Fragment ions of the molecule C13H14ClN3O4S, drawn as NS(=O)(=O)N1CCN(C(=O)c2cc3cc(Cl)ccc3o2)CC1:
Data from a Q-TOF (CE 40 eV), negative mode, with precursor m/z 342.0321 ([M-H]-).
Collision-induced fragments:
strong, > 30 %: m/z 150.9955
medium, 5–30 %: m/z 77.9655	263.0589
weak, ≤ 5 %: m/z 121.0072
Collision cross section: 183.6
